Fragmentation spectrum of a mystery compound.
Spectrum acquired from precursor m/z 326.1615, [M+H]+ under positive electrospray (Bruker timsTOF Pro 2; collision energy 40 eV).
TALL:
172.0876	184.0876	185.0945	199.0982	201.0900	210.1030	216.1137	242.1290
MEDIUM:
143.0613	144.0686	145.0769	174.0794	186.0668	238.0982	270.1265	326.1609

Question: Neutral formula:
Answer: C17H19N5O2
Question: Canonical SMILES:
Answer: COC1CC(c2nc(C)no2)N(c2ncnc3c(C)cccc23)C1
